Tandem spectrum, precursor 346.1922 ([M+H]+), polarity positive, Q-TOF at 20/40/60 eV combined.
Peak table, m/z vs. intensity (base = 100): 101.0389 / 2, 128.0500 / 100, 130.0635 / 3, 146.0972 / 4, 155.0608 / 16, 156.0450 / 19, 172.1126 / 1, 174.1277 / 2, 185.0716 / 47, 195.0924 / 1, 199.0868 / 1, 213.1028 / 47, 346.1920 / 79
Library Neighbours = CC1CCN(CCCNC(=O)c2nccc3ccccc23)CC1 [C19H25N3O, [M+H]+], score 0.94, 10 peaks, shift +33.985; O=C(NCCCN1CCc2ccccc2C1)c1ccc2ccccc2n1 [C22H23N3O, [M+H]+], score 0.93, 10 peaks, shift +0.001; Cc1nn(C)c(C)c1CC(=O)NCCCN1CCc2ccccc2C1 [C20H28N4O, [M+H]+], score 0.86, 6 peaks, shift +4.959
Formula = C22H23N3O
Smiles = O=C(NCCCN1CCc2ccccc2C1)c1nccc2ccccc12
